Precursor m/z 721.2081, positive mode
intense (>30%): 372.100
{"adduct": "[2M+Na]+", "formula": "C16H19N3O4S", "rdbe": "9", "instrument": "Bruker timsTOF Pro 2", "collision_energy": "20/40/60 eV combined", "ccs": "241.9"}
